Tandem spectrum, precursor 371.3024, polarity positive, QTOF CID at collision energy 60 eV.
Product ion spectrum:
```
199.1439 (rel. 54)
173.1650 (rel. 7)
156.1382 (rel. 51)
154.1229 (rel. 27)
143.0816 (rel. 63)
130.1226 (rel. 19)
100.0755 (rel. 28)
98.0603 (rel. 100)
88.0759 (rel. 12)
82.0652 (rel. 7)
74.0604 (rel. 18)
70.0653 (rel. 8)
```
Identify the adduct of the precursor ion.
[M+H]+
Which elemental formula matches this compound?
C19H38N4O3
Substructure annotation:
tertiary amine, urea, morpholine
Predicted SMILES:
CC(C)CN1CCOC(CNC(=O)NCC2CN(CC(C)C)CCO2)C1
